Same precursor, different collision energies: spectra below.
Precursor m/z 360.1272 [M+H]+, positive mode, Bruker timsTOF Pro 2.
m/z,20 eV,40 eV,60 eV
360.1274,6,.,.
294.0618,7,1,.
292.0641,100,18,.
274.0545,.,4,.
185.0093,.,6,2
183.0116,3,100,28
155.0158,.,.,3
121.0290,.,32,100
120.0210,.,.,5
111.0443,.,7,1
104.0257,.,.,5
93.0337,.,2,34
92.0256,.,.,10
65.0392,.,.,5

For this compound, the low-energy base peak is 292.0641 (C14H14NO4S+) and the high-energy base peak is 121.0290 (C7H5O2+).
Question: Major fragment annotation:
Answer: 292.0641 C14H14NO4S+, 183.0116 C8H7O3S+, 121.0290 C7H5O2+, 93.0337 C6H5O+, 92.0256 C6H4O+
Question: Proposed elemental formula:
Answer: C19H21NO4S
Question: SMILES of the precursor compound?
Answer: CS(=O)(=O)c1ccc(C(=O)Nc2cccc(OC3CCCC3)c2)cc1
